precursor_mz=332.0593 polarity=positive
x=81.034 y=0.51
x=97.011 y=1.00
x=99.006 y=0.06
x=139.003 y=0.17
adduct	[M+H]+
neutral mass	331.0514
candidate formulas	C16H13NO5S (+1.8 ppm), C14H12F3NO3S (+9.1 ppm), C11H17Cl2F2N3S (+9.6 ppm); 86 CHNOPSFCl formulas within 10 ppm
formula	C16H13NO5S
fragments	139.003 C6H3O4+; 97.011 C5H5S+; 81.034 C5H5O+
groups	carboxylic acid; amide; furan; thiophene
name	5-{[(furan-2-yl)methyl][(thiophen-2-yl)methyl]carbamoyl}furan-2-carboxylic acid
smiles	C(c1ccco1)N(Cc1cccs1)C(=O)c1ccc(C(=O)O)o1
instrument	Bruker timsTOF Pro 2
collision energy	40 eV
ccs	171.0
